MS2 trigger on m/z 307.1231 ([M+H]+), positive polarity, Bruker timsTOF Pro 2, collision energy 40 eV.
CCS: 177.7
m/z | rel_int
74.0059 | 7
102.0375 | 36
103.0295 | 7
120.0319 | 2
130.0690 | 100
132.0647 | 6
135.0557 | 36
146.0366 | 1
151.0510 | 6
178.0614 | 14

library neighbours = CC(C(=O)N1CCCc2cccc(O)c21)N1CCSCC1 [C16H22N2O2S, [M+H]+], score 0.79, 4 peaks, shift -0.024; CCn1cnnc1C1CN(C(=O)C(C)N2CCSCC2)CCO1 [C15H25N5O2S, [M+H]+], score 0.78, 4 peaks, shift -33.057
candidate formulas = C22H14N2 (+0.4 ppm), C11H19FN4O3S (-1.2 ppm), C14H18N4O2S (+2.5 ppm); 41 CHNOPSFCl formulas within 10 ppm
formula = C14H18N4O2S
fragments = 178.0614 C8H8N3O2+, 135.0557 C7H7N2O+, 130.0690 C6H12NS+, 102.0375 C4H8NS+, 74.0059 C2H4NS+
groups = methoxy, tertiary amine, thioether, pyridine
name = 4-{1-[3-(2-methoxypyridin-4-yl)-1,2,4-oxadiazol-5-yl]ethyl}thiomorpholine
smiles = COc1cc(-c2noc(C(C)N3CCSCC3)n2)ccn1
